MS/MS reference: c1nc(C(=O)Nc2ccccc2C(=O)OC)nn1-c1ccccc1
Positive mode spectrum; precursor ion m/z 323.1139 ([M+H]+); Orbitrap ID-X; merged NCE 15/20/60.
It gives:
**MAJOR** 291.088 [C16H11N4O2+] / 190.061 / 146.023 [C8H4NO2+]
**MINOR** 90.033 [C6H4N+] / 323.113 [C17H15N4O3+] / 117.044
